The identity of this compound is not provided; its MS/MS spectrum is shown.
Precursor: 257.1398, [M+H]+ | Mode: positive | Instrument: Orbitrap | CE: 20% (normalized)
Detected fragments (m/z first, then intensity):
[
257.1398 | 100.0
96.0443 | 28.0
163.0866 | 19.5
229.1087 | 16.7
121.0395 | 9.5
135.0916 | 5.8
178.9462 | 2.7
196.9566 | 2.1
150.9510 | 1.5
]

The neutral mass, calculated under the [M+H]+ assumption, is 257.1398 - 1.0073 = 256.1325 Da.
Only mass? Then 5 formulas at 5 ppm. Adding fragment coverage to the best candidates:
C14H16N4O +0.4 ppm, 93%
C6H18ClFN8 -0.7 ppm, 26%
C11H17FN4O2 -4.0 ppm, 73%
Taking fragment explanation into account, C14H16N4O ranks highest (+0.4 ppm; RDBE 9).
Can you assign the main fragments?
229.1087 C12H13N4O+, loss of ethylene (C2H4)
163.0866 C9H11N2O+, loss of C5H6N2
135.0916 C8H11N2+, loss of C6H6N2O
121.0395 C6H5N2O+, loss of C8H12N2
Substructure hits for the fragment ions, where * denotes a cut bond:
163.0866 *C(=O)c1c(C2CCC2)cnn1C
135.0916 *c1c(C2CCC2)cnn1C
121.0395 *C(=O)Nc1ccncc1
The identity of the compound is Cn1ncc(C2CCC2)c1C(=O)Nc1ccncc1, formula C14H16N4O.
